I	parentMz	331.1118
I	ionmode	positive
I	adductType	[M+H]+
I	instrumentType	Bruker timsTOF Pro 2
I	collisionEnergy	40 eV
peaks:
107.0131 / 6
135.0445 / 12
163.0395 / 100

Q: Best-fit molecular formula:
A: C17H18N2O3S
Q: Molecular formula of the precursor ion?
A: C17H19N2O3S+
Q: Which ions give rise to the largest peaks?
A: 163.0395 C9H7O3+, 135.0445 C8H7O2+, 107.0131 C6H3O2+
Q: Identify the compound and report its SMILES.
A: O=C(c1ccc2c(c1)OCCO2)N1CCCCC1c1nccs1
Q: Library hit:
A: 1-(2,3-dihydro-1,4-benzodioxine-6-carbonyl)-2-(1,3-thiazol-2-yl)piperidine
